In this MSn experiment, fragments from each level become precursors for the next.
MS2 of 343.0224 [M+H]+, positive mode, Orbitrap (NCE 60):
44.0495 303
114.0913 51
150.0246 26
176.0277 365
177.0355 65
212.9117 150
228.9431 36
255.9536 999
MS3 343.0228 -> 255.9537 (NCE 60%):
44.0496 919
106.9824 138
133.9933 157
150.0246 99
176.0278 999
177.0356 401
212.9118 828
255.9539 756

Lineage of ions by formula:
C12H16BrN4OS+ -(C4H9NO)-> C8H7BrN3S+
- Neutral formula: C12H15BrN4OS
- Compound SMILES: Brc1cc2ncnc(NCCN3CCOCC3)c2s1
